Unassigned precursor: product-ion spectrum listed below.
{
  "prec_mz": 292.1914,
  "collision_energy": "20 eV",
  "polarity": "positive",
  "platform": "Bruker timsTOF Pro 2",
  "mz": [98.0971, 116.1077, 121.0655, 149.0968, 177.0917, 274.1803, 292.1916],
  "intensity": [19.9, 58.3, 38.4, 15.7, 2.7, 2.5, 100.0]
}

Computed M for [M+H]+: 292.1914 - 1.0073 = 291.1841
How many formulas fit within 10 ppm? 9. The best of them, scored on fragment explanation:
C10H25N7OS 0.0 ppm, 59%
C17H25NO3 +2.3 ppm, 100%
C12H26ClN5O +5.3 ppm, 61%
C10H22FN7O2 +7.6 ppm, 61%
Result: C17H25NO3 explains the most MS/MS signal at +2.3 ppm, RDBE 6.
Candidate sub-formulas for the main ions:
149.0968 C10H13O+, loss of C7H13NO2
121.0655 C8H9O+, loss of C9H17NO2; methoxybenzyl
116.1077 C6H14NO+, loss of C11H12O2
98.0971 C6H12N+, loss of C11H14O3
Observed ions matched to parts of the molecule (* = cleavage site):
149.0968 *C(C)Cc1ccc(OC)cc1
121.0655 *Cc1ccc(OC)cc1
116.1077 *N1CCC(O)CC1C
98.0971 *C1CCN(*)C(C)C1
Confirmed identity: rac-1-[(2R,4R)-4-hydroxy-2-methylpiperidin-1-yl]-3-(4-methoxyphenyl)-2-methylpropan-1-one, C17H25NO3, COc1ccc(CC(C)C(=O)N2CCC(O)CC2C)cc1
